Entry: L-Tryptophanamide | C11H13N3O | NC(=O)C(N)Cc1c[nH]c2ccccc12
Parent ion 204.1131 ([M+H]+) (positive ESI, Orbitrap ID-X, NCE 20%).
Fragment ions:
HIGH: 159.0919 187.0869
MID: 144.0810 145.0762 132.0809 170.0604
LOW: 204.1136 130.0654
